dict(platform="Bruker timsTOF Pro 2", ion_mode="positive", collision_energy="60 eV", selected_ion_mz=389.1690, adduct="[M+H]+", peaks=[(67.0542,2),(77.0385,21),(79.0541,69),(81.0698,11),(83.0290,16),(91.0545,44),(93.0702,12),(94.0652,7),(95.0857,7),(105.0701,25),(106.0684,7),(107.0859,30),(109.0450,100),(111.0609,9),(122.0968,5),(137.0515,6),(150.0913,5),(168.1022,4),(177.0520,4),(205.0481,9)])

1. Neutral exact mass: 388.1610
2. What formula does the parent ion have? C18H24F3N2O4+
3. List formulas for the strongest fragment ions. 107.0859 C8H11+, 91.0545 C7H7+, 79.0541 C6H7+
4. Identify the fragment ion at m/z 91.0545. C7H7+
5. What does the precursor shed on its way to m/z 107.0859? C10H13F3N2O4
6. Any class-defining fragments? 91.0545 = benzyl/tropylium; 77.0385 = phenyl
7. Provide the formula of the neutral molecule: C18H23F3N2O4
8. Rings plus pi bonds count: 7
9. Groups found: alcohol, methoxy, urea, benzene ring, piperidine, trifluoromethyl
10. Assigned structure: COc1cccc(OC(F)(F)F)c1CNC(=O)N1CC2CCC1C(CO)C2
11. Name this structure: 6-(hydroxymethyl)-N-{[2-methoxy-6-(trifluoromethoxy)phenyl]methyl}-2-azabicyclo[2.2.2]octane-2-carboxamide
